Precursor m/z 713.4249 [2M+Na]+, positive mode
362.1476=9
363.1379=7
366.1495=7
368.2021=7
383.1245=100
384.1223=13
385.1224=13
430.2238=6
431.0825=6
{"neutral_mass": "345.2165", "formula": "C18H27N5O2", "instrument": "Bruker timsTOF Pro 2", "collision_energy": "40 eV", "ccs": "262.9"}
